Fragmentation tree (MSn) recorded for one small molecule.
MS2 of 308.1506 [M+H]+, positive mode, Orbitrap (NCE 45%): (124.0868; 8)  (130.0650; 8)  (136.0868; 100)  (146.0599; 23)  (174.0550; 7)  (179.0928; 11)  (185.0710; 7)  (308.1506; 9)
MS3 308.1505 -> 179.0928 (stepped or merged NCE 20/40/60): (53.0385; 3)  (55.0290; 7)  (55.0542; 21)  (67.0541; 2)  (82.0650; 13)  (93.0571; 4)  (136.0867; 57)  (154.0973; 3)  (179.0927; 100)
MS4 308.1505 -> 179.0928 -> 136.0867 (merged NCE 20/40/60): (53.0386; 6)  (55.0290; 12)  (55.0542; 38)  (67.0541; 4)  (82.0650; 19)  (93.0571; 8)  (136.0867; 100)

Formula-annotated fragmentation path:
C17H18N5O+ -(C9H7N)-> C8H11N4O+ -(CHNO)-> C7H10N3+
Question: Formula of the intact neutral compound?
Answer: C17H17N5O
Question: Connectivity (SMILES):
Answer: O=C(NCc1nnc2n1CCCC2)c1ccc2ccccc2n1
